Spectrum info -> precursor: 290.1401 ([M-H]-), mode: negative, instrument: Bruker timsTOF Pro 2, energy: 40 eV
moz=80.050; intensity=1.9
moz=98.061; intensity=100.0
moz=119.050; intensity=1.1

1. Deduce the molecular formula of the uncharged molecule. C16H21NO4
2. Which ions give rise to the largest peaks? 98.061 C5H8NO-
3. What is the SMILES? COc1ccccc1CC(CNC(=O)C1CCC1)C(=O)O
